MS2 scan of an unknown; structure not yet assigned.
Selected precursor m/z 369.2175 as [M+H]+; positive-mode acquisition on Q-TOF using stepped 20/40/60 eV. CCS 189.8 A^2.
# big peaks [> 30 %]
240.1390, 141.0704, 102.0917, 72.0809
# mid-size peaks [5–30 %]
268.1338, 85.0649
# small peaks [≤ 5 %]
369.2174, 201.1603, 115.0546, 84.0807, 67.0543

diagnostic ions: 72.0809 = valine immonium
formula: C22H28N2O3
groups: amide; benzene ring
smiles: c1cccc2c(CC(=O)NC(C(=O)NCC3CCCO3)C(C)C)cccc12
